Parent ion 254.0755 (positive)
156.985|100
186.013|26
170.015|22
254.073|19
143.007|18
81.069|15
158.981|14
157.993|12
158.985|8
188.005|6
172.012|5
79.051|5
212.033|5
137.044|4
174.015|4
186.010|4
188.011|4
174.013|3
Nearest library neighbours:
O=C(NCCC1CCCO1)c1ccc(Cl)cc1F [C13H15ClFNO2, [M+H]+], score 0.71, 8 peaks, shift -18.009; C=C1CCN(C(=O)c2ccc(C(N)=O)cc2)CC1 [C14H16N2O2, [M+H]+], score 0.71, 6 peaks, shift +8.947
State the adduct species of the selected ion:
[M+H-H2O]+
Q: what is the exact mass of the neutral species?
271.0775
Identify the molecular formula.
C13H15ClFNO2
Product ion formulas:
188.005 C11H5ClO+, 186.013 C8H6ClFNO+, 157.993 C7H4ClFO+, 156.985 C7H3ClFO+, 81.069 C6H9+
Candidate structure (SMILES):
O=C(NCCC1CCCO1)c1cc(Cl)ccc1F
Instrument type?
Bruker timsTOF Pro 2
Energy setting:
20 eV
Collision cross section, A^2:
151.6
